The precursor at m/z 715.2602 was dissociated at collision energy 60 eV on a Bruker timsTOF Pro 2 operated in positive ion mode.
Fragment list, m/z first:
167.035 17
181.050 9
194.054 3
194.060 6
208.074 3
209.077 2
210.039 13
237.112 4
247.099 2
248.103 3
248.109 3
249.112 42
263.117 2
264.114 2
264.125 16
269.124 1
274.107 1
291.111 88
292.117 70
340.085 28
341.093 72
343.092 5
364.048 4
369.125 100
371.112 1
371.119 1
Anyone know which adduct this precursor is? [2M+Na]+
Calc. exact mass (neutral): 346.1351
Elemental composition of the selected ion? C36H44N4NaO6S2+
Give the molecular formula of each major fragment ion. 341.093 C16H18N2NaO3S+; 291.111 C16H16N2NaO2+
Ion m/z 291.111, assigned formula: C16H16N2NaO2+
Neutral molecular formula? C18H22N2O3S
Unsaturation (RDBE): 9
Substructures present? amide, benzene ring, pyridine
Give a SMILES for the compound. CCS(=O)C1CCCCC1NC(=O)c1cc2ccccc2c(=O)[nH]1
